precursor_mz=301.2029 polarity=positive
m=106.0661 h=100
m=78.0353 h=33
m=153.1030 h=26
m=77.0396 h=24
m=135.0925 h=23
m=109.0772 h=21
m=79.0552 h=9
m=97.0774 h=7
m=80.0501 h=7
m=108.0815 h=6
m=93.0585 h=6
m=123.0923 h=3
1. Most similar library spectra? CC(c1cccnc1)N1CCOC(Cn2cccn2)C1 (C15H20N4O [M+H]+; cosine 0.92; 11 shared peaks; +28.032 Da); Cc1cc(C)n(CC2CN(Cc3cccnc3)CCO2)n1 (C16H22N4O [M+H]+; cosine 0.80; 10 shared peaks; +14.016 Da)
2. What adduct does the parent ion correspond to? [M+H]+
3. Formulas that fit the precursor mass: C17H24N4O (+2.0 ppm), C11H26F2N4O3 (-5.6 ppm), C12H24F4N4 (+6.4 ppm), C16H28O5 (+6.5 ppm); 11 CHNOPSFCl formulas within 10 ppm
4. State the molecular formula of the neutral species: C17H24N4O
5. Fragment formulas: 153.1030 C8H13N2O+, 106.0661 C7H8N+, 78.0353 C5H4N+
6. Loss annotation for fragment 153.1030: C9H12N2
7. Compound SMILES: Cc1cc(C)n(CC2CN(C(C)c3cccnc3)CCO2)n1
8. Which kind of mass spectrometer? Bruker timsTOF Pro 2
9. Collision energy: 60 eV
10. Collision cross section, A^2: 166.9
